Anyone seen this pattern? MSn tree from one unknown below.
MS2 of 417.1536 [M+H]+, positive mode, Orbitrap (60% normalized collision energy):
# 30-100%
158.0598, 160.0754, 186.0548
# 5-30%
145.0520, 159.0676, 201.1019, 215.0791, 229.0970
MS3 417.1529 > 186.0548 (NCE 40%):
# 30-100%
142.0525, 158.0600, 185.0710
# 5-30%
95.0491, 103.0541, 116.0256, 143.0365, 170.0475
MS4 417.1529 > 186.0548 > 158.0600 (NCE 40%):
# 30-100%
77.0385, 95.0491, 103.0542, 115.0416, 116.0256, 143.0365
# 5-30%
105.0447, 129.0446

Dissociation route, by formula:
C21H20F3N4O2+ -(C10H12F3N3)-> C11H8NO2+ -(CO)-> C10H8NO+
Elemental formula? C21H19F3N4O2. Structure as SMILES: c1(C(=O)N2CCN(c3ccc(C(F)(F)F)cn3)CC2)ccnc2ccc(OC)cc12.
